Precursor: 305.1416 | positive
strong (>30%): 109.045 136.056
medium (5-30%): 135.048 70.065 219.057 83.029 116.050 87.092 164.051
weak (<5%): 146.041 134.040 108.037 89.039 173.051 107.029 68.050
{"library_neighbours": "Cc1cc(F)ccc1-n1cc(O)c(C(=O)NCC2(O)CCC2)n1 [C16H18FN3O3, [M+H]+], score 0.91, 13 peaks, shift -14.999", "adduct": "[M+H]+", "neutral_mass": "304.1336", "candidate_formulas": "C15H17FN4O2 (+2.5 ppm), C9H19F3N4O4 (-5.0 ppm), C8H14F2N10O (+7.6 ppm), C10H15F3N8 (-9.4 ppm); 33 CHNOPSFCl formulas within 10 ppm", "formula": "C15H17FN4O2", "fragments": "219.057 C11H8FN2O2+, 109.045 C7H6F+, 87.092 C4H11N2+, 70.065 C4H8N+", "smiles": "Cc1cc(F)ccc1-n1cc(O)c(C(=O)N2CCC(N)C2)n1", "instrument": "Bruker timsTOF Pro 2", "collision_energy": "60 eV", "ccs": "172.1"}
